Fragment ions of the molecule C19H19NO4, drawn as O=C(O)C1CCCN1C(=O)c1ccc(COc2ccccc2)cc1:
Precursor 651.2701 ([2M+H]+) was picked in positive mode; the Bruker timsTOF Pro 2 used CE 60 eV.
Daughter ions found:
big peaks [over 30%]: 211.076 [C14H11O2+] 118.042 [C8H6O+]
mid-size peaks [5 to 30%]: 183.082 [C13H11O+]
small peaks [up to 5%]: 90.048 [C7H6+]
CCS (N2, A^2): 255.2
